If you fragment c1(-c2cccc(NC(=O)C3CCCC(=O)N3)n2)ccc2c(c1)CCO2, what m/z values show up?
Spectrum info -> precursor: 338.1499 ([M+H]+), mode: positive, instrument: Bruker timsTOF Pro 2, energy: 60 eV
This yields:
medium (5-30%): 168.0805 [C12H10N+] 169.0707
strong (>30%): 98.0605 [C5H8NO+] 141.0703 167.0736 [C12H9N+] 196.0760 [C13H10NO+] 198.0793 [C12H10N2O+] 213.1027 [C13H13N2O+]
CCS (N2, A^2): 186.5
